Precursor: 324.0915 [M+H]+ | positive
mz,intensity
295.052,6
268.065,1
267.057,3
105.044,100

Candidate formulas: C16H13N5OS (+0.4 ppm), C11H16F2N3O4P (-1.3 ppm), C12H19Cl2F4N (+3.6 ppm); 31 CHNOPSFCl formulas within 5 ppm
Formula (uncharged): C16H13N5OS
Neutral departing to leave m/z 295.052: C2H5
SMILES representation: CCOc1ccccc1-c1nn2c(-c3ccncc3)nnc2s1
Instrument: Orbitrap ID-X
Energy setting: 60% (normalized)
